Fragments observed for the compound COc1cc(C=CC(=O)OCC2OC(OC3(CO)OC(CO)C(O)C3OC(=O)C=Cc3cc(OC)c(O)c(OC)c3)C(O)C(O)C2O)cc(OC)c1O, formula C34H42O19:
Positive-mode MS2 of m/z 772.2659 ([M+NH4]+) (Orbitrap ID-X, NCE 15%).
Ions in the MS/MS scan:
intense at m/z 207.0656, 369.1183.
moderate at m/z 387.1291.
faint at m/z 225.0760, 413.1237.
